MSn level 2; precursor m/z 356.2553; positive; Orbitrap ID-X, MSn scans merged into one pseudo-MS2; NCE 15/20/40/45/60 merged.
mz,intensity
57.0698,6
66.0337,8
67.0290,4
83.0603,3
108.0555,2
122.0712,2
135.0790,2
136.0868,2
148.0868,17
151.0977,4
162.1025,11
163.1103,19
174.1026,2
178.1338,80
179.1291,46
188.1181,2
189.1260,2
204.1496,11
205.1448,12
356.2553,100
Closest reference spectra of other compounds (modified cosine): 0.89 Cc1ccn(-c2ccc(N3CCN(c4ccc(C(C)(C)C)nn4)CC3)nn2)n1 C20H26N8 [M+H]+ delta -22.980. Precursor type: [M+H]+. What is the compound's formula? C19H29N7. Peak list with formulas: 179.1291 C9H15N4+, 178.1338 C10H16N3+, 163.1103 C9H13N3+. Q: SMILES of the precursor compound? CCNc1cc(C)nc(N2CCN(c3ccc(C(C)(C)C)nn3)CC2)n1. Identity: 2-[4-(6-tert-butylpyridazin-3-yl)piperazin-1-yl]-N-ethyl-6-methylpyrimidin-4-amine.
